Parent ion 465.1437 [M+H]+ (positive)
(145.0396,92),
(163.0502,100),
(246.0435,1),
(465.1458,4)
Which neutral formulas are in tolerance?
C23H21ClN6O3 (+0.1 ppm), C21H30Cl2O7 (-0.9 ppm), C22H34Cl2O2S2 (-2.8 ppm); 170 CHNOPSFCl formulas within 5 ppm
Top-ranked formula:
C23H21ClN6O3
Assigned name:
THPP-1
Structure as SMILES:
COCCOc1nc(-c2ccc(Cl)nc2)nc2c1CN(C(=O)c1ncn3ccccc13)CC2
MS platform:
Orbitrap ID-X
CE:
20% (normalized)
